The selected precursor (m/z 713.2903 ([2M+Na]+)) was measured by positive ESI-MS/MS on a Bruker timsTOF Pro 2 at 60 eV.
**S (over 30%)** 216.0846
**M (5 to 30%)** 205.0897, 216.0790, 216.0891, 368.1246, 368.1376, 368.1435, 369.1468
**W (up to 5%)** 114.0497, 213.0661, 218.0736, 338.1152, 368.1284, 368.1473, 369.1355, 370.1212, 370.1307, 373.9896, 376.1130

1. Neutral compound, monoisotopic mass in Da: 345.1511
2. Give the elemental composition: C18H23N3O2S
3. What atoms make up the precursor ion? C36H46N6NaO4S2+
4. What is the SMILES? CC(C)c1ccc(-c2ncc(CN3CCOC(C(N)=O)C3)s2)cc1
